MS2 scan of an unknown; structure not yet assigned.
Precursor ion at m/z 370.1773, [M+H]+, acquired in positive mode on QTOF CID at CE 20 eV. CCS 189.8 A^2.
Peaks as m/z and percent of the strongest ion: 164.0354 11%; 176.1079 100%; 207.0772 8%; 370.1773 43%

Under [M+H]+, neutral M equals 370.1773 - 1.0073 = 369.1700 Da.
65 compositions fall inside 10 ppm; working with C20H23N3O4 (+3.2 ppm; RDBE 11).
Major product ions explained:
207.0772 C10H11N2O3+, loss of C10H13NO
176.1079 C11H14NO+, loss of C9H10N2O3
164.0354 C8H6NO3+, loss of C12H18N2O
Hence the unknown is C1CN(c2ccccc2CN(C)C(=O)c2ccc(C)c([N+](=O)[O-])c2)CCO1, corresponding to C20H23N3O4.
